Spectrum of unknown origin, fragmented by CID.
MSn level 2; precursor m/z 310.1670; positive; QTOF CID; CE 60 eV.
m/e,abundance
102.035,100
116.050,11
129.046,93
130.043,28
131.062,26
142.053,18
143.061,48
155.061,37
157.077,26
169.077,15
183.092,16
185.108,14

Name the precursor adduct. [M+H]+. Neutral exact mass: 309.1590. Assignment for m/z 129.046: C8H5N2+. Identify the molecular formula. C17H19N5O. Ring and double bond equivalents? 11. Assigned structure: O=C(NC)c1ccn(C2CCCN(c3ccc(C#N)cc3)C2)n1.
